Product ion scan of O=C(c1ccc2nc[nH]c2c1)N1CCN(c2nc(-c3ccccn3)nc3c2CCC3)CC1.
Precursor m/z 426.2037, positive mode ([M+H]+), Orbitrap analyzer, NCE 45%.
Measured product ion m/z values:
**> 30 %** 145.039 [C8H5N2O+] / 282.171 [C16H20N5+]
**5–30 %** 161.115 / 239.129 [C14H15N4+]
**≤ 5 %** 160.112 / 213.113 [C12H13N4+] / 214.097 [C12H12N3O+] / 426.203 [C24H24N7O+]
